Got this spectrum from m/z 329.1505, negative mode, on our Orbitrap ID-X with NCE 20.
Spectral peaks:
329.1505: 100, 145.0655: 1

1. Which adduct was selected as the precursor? [M-H]-
2. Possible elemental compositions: C18H22N2O4 (-0.5 ppm), C15H23FN2O5 (-4.0 ppm), C14H29F2O2PS (-4.9 ppm); 24 CHNOPSFCl formulas within 5 ppm
3. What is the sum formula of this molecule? C18H22N2O4
4. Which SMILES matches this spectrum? CC(=O)C1=C(O)C(=O)N(CCN2CCOCC2)C1c1ccccc1
